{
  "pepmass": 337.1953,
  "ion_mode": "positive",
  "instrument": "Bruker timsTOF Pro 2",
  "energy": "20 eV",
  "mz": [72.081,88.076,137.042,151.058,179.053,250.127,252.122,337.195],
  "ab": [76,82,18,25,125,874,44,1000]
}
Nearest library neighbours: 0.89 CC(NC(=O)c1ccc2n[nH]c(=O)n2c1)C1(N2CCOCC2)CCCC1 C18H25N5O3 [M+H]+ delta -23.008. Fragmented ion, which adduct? [M+H]+. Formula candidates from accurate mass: C26H24 (+0.7 ppm), C18H28N2O2S (+2.6 ppm), C13H29ClN6S (+5.1 ppm), C10H25ClN10O (-6.3 ppm); 32 CHNOPSFCl formulas within 10 ppm. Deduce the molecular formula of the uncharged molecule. C18H28N2O2S. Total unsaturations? 6. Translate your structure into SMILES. Cc1ccc(SCCC(=O)NCC(C)(C)N2CCOCC2)cc1. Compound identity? N-[2-methyl-2-(morpholin-4-yl)propyl]-3-[(4-methylphenyl)sulfanyl]propanamide.
